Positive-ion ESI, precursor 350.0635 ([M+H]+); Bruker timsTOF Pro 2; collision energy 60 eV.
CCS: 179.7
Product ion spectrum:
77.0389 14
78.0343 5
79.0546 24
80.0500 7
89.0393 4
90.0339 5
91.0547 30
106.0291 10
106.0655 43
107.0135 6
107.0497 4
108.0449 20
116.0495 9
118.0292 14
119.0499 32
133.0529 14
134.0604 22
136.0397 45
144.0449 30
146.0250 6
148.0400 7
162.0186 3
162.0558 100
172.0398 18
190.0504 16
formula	C15H15N3O3S2
smiles	CSc1sc(NC(=O)c2cccc3c2OC(C)C(=O)N3)nc1C
